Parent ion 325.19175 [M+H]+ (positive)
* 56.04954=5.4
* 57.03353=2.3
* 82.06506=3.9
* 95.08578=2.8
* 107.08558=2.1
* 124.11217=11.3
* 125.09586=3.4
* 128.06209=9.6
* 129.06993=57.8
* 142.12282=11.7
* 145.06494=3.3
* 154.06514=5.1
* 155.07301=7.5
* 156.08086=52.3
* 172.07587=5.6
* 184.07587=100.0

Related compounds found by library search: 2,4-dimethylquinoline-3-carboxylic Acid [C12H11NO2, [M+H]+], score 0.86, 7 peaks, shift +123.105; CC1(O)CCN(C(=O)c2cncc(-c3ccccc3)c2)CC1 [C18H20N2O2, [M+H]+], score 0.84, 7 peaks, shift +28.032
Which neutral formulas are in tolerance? C17H25FN2O3 (-1.4 ppm), C20H24N2O2 (+2.1 ppm), C12H28N4O4S (+4.2 ppm), C14H26F2N2O4 (-4.9 ppm); 15 CHNOPSFCl formulas within 5 ppm
Give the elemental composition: C20H24N2O2
Name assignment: [4-ethyl-1-(5-phenylpyridine-3-carbonyl)piperidin-4-yl]methanol
Structure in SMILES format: CCC1(CO)CCN(C(=O)c2cncc(-c3ccccc3)c2)CC1
Instrument: Orbitrap ID-X
CE: NCE 60%
